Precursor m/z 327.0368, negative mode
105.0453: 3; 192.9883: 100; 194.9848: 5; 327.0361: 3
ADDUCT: [M-H]-
NEUTRAL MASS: 328.0437
CANDIDATE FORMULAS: C17H13ClN2OS (+1.1 ppm), C11H15Cl2F5O (+6.3 ppm), C10H14ClFN2O7 (-10.0 ppm); 105 CHNOPSFCl formulas within 10 ppm
FORMULA: C17H13ClN2OS
SMILES: O=C(NCc1cccnc1)c1ccc(-c2ccc(Cl)cc2)s1
NAME: 5-(4-chlorophenyl)-N-[(pyridin-3-yl)methyl]thiophene-2-carboxamide
INSTRUMENT: Bruker timsTOF Pro 2
COLLISION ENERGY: 20/40/60 eV combined
CCS: 182.5
